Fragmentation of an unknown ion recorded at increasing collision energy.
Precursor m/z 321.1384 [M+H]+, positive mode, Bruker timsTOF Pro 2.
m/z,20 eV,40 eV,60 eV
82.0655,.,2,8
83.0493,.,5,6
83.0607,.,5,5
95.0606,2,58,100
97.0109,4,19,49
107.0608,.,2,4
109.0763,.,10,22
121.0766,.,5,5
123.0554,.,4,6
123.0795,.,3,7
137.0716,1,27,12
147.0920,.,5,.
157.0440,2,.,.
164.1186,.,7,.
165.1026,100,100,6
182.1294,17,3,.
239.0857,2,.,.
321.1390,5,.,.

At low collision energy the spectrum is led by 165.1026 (C9H13N2O+); at high energy, 95.0606 (C5H7N2+) takes over.
Label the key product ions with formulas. 182.1294 C9H16N3O+, 165.1026 C9H13N2O+, 137.0716 C7H9N2O+, 109.0763 C6H9N2+, 97.0109 C5H5S+, 95.0606 C5H7N2+
Predicted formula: C15H20N4O2S
Name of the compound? 1-[(2R,3S)-2-(1-methyl-1H-pyrazol-4-yl)oxan-3-yl]-3-[(thiophen-3-yl)methyl]urea
Report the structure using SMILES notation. Cn1cc(C2OCCCC2NC(=O)NCc2ccsc2)cn1
